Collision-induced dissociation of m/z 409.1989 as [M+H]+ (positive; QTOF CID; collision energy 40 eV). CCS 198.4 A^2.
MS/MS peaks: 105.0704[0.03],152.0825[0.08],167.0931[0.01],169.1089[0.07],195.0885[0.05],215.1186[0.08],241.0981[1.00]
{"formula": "C21H24N6O3", "smiles": "Cc1ccc(Oc2ccc(NC(=O)N3CCC(c4nc(=O)[nH][nH]4)CC3)cn2)cc1C"}
